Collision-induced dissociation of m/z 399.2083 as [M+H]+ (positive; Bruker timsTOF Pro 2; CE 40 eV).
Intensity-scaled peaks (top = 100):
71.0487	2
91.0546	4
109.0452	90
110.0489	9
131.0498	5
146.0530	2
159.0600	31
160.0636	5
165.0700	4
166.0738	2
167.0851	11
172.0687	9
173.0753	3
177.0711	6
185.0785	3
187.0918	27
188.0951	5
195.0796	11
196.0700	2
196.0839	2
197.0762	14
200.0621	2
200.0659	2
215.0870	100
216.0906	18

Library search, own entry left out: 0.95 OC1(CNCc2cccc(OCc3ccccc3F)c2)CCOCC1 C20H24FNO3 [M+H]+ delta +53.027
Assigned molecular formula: C23H27FN2O3
Fragment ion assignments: 215.0870 C14H12FO+, 187.0918 C13H12F+, 109.0452 C7H6F+
Proposed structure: O=C1CCC(NCc2cccc(OCc3ccccc3F)c2)C(C2CCCO2)N1
